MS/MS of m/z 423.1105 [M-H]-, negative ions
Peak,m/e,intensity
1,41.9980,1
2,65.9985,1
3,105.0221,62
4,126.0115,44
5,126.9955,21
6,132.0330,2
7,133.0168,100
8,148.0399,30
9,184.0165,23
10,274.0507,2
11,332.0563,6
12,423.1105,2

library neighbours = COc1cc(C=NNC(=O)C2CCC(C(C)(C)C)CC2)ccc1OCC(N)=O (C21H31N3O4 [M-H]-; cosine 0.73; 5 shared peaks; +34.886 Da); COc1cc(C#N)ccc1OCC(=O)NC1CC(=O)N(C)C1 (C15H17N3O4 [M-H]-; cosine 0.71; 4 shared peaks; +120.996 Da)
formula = C23H21ClN2O4
fragments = 184.0165 C8H7ClNO2-; 148.0399 C8H6NO2-; 126.9955 C6H4ClO-
smiles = COc1cccc(C=NNC(=O)COc2ccc(Cl)cc2)c1OCc1ccccc1
instrument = Orbitrap ID-X, MSn scans merged into one pseudo-MS2
collision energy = stepped or merged NCE 20/30/40/60
